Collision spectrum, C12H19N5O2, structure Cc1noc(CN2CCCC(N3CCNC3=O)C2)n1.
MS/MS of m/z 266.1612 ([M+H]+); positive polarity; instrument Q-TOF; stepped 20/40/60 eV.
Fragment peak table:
68.050 = 3 = C4H6N+; 84.081 = 7 = C5H10N+; 96.081 = 57 = C6H10N+; 98.097 = 7 = C6H12N+; 99.056 = 5 = C4H7N2O+; 139.087 = 5 = C7H11N2O+; 182.130 = 100 = C9H16N3O+; 266.162 = 24 = C12H20N5O2+
CCS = 158.8
